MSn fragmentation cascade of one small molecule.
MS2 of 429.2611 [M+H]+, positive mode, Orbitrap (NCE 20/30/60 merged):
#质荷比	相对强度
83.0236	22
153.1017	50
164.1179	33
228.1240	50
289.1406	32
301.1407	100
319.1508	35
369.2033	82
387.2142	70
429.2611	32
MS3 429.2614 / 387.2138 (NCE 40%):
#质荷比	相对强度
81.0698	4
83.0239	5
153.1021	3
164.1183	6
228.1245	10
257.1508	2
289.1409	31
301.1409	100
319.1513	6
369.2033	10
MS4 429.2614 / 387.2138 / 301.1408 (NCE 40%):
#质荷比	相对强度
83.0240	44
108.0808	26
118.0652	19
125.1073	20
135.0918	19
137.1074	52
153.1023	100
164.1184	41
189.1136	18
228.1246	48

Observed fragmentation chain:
C22H33N6O3+, minus C3H6 gives C19H27N6O3+, minus C5H10O gives C14H17N6O2+
Q: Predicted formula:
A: C22H32N6O3
Q: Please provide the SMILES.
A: CCc1cc(CC)n(-c2nc3c(c(=O)n(CC(=O)C(C)(C)C)c(=O)n3C)n2C(C)C)n1
Q: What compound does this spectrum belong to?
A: 8-(3,5-Diethylpyrazolyl)-1-(3,3-dimethyl-2-oxobutyl)-3-methyl-7-(methylethyl)-1,3,7-trihydropurine-2,6-dione
